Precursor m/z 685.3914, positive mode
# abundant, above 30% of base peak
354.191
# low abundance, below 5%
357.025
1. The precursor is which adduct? [2M+Na]+
2. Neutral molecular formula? C17H25N5O2
3. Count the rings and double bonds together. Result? 8
4. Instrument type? Bruker timsTOF Pro 2
5. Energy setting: stepped 20/40/60 eV
6. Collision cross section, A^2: 258.2
